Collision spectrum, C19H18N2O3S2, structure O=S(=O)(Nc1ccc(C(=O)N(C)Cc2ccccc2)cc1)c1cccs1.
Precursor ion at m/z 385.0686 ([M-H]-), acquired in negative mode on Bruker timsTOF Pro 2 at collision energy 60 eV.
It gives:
BIG PEAKS, over 30%: 236.9925 [C10H7NO2S2-] | MID-SIZE PEAKS, 5 to 30%: 82.9951 [C4H3S-]; 96.9982; 146.9577 [C4H3O2S2-]; 172.0223; 173.0295; 293.0053 [C12H9N2O3S2-] | SMALL PEAKS, up to 5%: 140.0499; 229.0446
Ion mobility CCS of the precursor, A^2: 195.8
